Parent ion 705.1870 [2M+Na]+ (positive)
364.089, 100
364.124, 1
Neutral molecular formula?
C15H14F3N3O3
MS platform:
Bruker timsTOF Pro 2
Which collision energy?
60 eV
Collision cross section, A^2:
242.1
